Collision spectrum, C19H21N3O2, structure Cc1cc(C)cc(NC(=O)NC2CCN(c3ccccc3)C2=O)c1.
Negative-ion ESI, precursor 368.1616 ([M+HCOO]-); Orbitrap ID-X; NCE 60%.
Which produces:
44.998: I = 100
120.082: I = 30 C8H10N-
41.998: I = 5 CNO-
92.050: I = 2 C6H6N-
